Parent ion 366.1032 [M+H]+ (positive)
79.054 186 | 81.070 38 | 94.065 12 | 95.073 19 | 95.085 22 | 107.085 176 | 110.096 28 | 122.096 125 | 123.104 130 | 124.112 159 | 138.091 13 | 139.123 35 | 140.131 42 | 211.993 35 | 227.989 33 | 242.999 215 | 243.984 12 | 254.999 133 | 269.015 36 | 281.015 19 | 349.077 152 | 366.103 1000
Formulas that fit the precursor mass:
C23H12FN3O (-1.4 ppm), C17H20ClN3O2S (-1.5 ppm), C10H20FNO12 (-2.8 ppm), C17H17ClFN3O3 (+4.6 ppm); 57 CHNOPSFCl formulas within 5 ppm
Assigned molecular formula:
C17H20ClN3O2S
Translate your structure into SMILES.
NCC1CN(S(=O)(=O)c2cccc3c(Cl)ccnc23)C2(CCC2)C1
MS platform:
Orbitrap ID-X
Energy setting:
NCE 20%
